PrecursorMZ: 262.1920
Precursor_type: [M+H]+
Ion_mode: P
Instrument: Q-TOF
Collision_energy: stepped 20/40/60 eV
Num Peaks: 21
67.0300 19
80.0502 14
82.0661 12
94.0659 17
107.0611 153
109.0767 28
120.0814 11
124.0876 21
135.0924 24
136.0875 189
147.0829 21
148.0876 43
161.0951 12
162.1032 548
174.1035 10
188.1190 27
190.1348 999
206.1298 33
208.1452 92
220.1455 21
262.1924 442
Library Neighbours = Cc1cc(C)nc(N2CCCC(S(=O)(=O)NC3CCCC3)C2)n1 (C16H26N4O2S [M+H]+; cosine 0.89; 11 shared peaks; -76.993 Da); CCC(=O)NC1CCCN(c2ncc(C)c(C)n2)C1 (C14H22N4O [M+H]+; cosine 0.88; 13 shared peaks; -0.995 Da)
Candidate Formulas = C15H23N3O (+2.3 ppm), C13H28NO2P (-4.0 ppm), C14H28ClNO (-4.7 ppm), C8H20FN9 (+8.2 ppm); 5 CHNOPSFCl formulas within 10 ppm
Formula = C15H23N3O
Precursor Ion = C15H24N3O+
Fragments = 190.1348 C11H16N3+; 162.1032 C9H12N3+; 136.0875 C7H10N3+
Groups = piperidine; pyrimidine
Smiles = Cc1cc(C)nc(N2CCCC(OCC3CC3)C2)n1
